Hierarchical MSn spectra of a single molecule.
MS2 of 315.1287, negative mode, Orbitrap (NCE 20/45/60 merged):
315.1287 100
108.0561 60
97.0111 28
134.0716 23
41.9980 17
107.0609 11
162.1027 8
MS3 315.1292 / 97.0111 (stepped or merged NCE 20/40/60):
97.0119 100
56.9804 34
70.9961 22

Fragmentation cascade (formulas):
C16H19N4OS-, minus C11H14N4O gives C5H5S-
Which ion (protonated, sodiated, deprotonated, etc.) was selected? [M-H]-. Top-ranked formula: C16H20N4OS. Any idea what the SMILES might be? Cc1csc(C(=O)N2CCC(Nc3cc(C)ncn3)CC2)c1.
